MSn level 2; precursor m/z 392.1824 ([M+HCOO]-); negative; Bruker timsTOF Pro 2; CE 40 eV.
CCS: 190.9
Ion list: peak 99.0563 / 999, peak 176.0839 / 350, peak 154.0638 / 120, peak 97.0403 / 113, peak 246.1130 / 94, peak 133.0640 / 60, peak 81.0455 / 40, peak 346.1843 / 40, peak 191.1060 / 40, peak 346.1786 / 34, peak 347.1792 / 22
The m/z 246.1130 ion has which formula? C14H16NO3-
Which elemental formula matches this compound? C18H25N3O4
Double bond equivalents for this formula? 8
SMILES: COc1ccc(C2(CNC(=O)N3CCNC(=O)C3)CCOCC2)cc1
Substance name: N-{[4-(4-methoxyphenyl)oxan-4-yl]methyl}-3-oxopiperazine-1-carboxamide
